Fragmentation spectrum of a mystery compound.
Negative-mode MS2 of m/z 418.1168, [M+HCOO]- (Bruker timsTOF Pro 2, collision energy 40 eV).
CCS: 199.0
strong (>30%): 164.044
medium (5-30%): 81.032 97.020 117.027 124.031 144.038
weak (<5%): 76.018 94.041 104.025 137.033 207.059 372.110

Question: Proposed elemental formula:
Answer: C15H18F3N5OS
Question: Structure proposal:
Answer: O=C(NCCN1CCc2sccc2C1)Nc1cnn(CC(F)(F)F)c1
